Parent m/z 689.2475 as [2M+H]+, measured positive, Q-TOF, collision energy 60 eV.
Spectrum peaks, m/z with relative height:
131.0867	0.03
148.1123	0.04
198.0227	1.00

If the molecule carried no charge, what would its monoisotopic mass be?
344.1195
Which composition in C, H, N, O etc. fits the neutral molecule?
C18H20N2O3S
What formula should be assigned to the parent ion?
C36H41N4O6S2+
Assign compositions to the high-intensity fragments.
198.0227 C8H8NO3S+; 148.1123 C10H14N+
Any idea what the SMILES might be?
CS(=O)(=O)Nc1ccc(C(=O)NCC2(c3ccccc3)CC2)cc1
